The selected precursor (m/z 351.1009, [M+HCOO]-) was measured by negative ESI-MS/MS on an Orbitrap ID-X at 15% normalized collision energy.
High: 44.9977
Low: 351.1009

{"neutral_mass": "306.1038", "precursor_ion": "C16H19N2O5S-", "formula": "C15H18N2O3S", "rdbe": "8", "groups": "amide, sulfone, nitrile, benzene ring", "smiles": "CC(C)CS(=O)(=O)C1CN(C(=O)c2ccc(C#N)cc2)C1"}
